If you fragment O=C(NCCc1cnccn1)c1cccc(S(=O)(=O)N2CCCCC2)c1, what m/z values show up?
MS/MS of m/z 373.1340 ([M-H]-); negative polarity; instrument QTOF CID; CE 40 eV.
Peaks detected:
{93.046, 999} [C5H5N2-] {120.045, 23} [C7H6NO-] {148.042, 113} {148.046, 175} {267.082, 43} [C12H15N2O3S-]
Collision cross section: 188.5
